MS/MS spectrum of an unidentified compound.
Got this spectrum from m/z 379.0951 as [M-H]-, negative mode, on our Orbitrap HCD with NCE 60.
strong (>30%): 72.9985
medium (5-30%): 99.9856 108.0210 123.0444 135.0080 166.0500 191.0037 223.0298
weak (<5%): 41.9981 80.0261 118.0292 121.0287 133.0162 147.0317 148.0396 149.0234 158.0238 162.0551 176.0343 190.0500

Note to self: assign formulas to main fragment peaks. 108.0210 C6H4O2-, 99.9856 C3H2NOS-, 72.9985 C2H3NS-. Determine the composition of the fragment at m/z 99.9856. C3H2NOS-. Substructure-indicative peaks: 41.9981 = cyanate. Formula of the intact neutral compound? C17H20N2O6S. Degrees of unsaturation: 9. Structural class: Organic acids and derivatives > Carboxylic acids and derivatives > Amino acids, peptides, and analogues. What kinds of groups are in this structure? carboxylic acid, amide, lactam, methoxy, thioether, benzene ring. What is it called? methicillin. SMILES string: COc1cccc(OC)c1C(=O)NC1C(=O)N2C1SC(C)(C)C2C(=O)O.
